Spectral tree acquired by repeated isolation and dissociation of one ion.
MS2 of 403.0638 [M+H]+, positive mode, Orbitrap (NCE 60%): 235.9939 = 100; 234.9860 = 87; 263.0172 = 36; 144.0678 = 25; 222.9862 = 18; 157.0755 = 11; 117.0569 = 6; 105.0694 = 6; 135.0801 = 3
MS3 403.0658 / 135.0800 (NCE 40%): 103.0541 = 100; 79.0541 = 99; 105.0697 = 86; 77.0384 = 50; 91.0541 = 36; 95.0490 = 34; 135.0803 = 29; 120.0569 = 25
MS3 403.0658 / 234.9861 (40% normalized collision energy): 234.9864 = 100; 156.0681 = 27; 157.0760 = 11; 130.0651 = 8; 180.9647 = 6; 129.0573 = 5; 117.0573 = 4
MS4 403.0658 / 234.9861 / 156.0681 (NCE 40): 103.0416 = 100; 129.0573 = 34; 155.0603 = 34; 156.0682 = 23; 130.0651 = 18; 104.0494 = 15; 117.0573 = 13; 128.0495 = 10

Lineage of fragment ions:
C19H20BrN2O3+, minus C10H9BrN2O2 gives C9H11O+
C19H20BrN2O3+, minus C9H12O3 gives C10H8BrN2+, minus Br gives C10H8N2+
{"formula": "C19H19BrN2O3", "smiles": "c1cc(OC)ccc1OCC(O)Cn1cnc(-c2ccc(Br)cc2)c1"}
